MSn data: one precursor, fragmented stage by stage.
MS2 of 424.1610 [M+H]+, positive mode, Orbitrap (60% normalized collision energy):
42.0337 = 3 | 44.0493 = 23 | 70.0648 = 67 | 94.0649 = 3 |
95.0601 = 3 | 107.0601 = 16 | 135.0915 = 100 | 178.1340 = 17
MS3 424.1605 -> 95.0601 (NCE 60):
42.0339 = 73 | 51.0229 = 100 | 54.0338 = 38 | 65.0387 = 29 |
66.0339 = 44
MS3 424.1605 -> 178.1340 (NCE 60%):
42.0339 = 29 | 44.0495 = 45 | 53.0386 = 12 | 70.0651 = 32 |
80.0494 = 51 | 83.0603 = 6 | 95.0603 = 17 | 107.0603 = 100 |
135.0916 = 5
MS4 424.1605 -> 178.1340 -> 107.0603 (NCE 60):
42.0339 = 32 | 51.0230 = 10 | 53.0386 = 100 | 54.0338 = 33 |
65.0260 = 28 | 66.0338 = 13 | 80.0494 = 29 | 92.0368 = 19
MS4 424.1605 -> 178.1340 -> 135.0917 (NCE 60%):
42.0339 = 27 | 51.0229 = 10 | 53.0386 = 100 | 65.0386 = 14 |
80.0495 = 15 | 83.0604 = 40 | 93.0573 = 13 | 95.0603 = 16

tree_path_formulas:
C22H23FN5OS+ -(C17H16FN3OS)-> C5H7N2+
C22H23FN5OS+ -(C12H7FN2OS)-> C10H16N3+ -(C4H9N)-> C6H7N2+
C22H23FN5OS+ -(C12H7FN2OS)-> C10H16N3+ -(C2H5N)-> C8H11N2+
Give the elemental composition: C22H22FN5OS
Q: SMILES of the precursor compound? Cc1[nH]ncc1C1CCN(Cc2nc3cc(-c4ccc(F)cc4)sc3c(=O)[nH]2)CC1
